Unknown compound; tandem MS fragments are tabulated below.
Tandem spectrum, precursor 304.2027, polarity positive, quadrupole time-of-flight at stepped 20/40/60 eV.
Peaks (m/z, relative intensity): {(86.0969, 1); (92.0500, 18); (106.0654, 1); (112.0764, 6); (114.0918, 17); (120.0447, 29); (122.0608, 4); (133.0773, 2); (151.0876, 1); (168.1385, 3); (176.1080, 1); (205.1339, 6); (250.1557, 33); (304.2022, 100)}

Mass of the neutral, [M+H]+ basis: 304.2027 - 1.0073 = 303.1954 Da
Within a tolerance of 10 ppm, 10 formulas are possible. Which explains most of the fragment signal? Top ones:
C17H25N3O2 +2.5 ppm, 100%
C15H30NO3P -3.0 ppm, 52%
C16H30ClNO2 -3.6 ppm, 51%
C12H26ClN7 +5.3 ppm, 64%
C10H22FN9O +7.5 ppm, 76%
Looks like C17H25N3O2 is the answer: fragments fit, +2.5 ppm, RDBE 7.
Here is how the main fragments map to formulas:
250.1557 C13H20N3O2+, loss of C4H6
205.1339 C12H17N2O+, loss of C5H9NO
168.1385 C10H18NO+, loss of C7H8N2O
122.0608 C7H8NO+, loss of C10H18N2O
120.0447 C7H6NO+, loss of C10H20N2O
114.0918 C6H12NO+, loss of C11H14N2O
112.0764 C6H10NO+, loss of C11H16N2O
92.0500 C6H6N+, loss of C11H20N2O2
Matched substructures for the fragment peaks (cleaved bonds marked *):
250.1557 *N(CC1CN(C)CCO1)C(=O)c1ccc(C)nc1
205.1339 *CN(CC1CC1)C(=O)c1ccc(C)nc1
122.0608 *C(=O)c1ccc(C)nc1
120.0447 *C(=O)c1ccc(C)nc1
Candidate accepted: C1C(CN(CC2CC2)C(=O)c2ccc(C)nc2)OCCN1C, C17H25N3O2.
